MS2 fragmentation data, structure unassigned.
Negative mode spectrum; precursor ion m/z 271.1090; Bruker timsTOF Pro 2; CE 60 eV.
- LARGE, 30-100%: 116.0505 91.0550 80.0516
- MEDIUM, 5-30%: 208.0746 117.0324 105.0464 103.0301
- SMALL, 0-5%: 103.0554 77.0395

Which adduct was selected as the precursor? [M-H]-. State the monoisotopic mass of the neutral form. 272.1161. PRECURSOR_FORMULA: C15H15N2O3-. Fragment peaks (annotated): 116.0505 C8H6N-, 105.0464 C6H5N2-, 103.0554 C8H7-, 103.0301 C6H3N2-, 91.0550 C7H7-, 80.0516 C5H6N-, 77.0395 C6H5-. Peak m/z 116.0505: C8H6N-. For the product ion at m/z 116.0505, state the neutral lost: C7H9NO3. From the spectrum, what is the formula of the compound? C15H16N2O3. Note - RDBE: 9. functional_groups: carboxylic acid, amide, benzene ring. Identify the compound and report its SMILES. Cn1cccc1C(=O)NC(Cc1ccccc1)C(=O)O.
